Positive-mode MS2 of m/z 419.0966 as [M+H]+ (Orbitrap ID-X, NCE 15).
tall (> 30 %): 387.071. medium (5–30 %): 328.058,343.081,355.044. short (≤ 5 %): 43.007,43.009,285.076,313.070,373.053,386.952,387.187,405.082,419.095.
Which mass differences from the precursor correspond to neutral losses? CH4O (methanol) to 387.071. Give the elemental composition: C20H18O10. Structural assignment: COC(=O)c1cc(OC)c2c(c1-c1c(C(=O)OC)cc(OC)c3c1OCO3)OCO2. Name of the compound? Bifendate.
